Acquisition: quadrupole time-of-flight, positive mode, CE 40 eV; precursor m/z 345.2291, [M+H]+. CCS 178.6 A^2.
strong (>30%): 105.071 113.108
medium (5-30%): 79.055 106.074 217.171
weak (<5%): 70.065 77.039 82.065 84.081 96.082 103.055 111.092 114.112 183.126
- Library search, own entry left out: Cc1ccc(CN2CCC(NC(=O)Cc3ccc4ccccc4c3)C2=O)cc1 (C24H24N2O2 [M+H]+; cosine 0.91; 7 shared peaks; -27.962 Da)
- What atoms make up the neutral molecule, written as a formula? C19H28N4O2
- Predicted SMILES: COC(C)c1noc(CN2CCCN(C(C)c3ccccc3)CC2)n1
